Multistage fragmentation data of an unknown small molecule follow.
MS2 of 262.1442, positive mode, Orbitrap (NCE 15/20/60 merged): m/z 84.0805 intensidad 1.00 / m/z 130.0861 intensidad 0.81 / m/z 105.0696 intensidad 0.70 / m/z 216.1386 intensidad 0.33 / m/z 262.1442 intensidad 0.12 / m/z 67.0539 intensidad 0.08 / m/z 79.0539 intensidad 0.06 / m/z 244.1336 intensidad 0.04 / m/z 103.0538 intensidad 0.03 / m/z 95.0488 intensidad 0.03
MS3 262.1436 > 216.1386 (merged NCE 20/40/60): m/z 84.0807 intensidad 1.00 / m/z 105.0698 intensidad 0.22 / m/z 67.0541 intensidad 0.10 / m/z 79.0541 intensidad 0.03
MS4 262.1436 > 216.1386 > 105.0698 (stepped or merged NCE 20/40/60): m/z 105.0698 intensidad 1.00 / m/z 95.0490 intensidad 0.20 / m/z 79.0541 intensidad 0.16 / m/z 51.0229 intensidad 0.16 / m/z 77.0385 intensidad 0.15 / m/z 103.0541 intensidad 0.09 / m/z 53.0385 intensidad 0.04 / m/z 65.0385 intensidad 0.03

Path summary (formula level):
C15H20NO3+ -(CH2O2)-> C14H18NO+ -(C6H9NO)-> C8H9+
ADDUCT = [M+H]+
FORMULA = C15H19NO3
SMILES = Cc1cccc(CC(=O)NC2(C(=O)O)CCCC2)c1
